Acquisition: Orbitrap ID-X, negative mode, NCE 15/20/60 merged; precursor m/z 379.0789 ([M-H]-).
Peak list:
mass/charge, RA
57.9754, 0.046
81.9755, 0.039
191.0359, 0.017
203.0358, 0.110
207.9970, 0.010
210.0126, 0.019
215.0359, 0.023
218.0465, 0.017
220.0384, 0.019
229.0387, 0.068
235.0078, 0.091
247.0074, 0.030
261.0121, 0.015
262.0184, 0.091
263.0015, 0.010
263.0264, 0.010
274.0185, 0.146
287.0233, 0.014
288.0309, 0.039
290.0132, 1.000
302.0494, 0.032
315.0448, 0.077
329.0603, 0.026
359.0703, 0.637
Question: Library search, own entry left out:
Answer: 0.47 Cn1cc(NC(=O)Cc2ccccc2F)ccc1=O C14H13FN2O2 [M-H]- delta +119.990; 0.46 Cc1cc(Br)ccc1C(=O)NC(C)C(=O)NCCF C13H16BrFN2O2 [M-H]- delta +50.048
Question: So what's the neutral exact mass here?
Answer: 380.0856
Question: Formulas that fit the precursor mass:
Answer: C20H17ClN4S (-0.2 ppm), C16H22ClFO5S (+0.3 ppm), C9H22ClFN6O3S2 (-1.5 ppm), C16H16N2O9 (+1.6 ppm), C18H13FN6OS (+1.6 ppm); 86 CHNOPSFCl formulas within 5 ppm
Question: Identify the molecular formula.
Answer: C18H13FN6OS
Question: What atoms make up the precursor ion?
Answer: C18H12FN6OS-
Question: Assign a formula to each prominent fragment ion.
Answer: 359.0703 C18H11N6OS-, 315.0448 C16H7N6S-, 274.0185 C14H4N5S-, 262.0184 C13H4N5S-, 247.0074 C13H3N4S-
Question: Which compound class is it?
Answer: Thiophenes / Aminothiophenes
Question: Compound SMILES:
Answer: N#Cc1ccc(-c2c(-c3ncn[nH]3)sc(N3CCOCC3)c2C#N)c(F)c1
